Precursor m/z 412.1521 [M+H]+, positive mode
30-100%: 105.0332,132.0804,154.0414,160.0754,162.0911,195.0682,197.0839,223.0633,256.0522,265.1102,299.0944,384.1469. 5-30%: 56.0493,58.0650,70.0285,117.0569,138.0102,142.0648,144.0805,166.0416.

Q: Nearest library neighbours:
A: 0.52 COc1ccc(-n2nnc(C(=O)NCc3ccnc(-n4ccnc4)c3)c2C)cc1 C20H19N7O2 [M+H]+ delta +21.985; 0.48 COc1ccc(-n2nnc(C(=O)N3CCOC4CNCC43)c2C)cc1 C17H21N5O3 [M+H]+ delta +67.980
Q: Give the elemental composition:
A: C21H22ClN5O2
Q: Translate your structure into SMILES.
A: CCC(C(=O)N1CCN(c2cccc(Cl)c2)CC1)n1nnc2ccccc2c1=O
Q: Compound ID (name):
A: 3-(1-{[4-(3-chlorophenyl)-1-piperazinyl]carbonyl}propyl)-1,2,3-benzotriazin-4(3H)-one
Q: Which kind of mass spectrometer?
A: Orbitrap ID-X
Q: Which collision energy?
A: stepped or merged NCE 15/20/60
